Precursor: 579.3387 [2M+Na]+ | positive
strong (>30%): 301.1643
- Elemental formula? C14H22N4O2
- MS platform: Bruker timsTOF Pro 2
- CE: stepped 20/40/60 eV
- CCS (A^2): 252.7
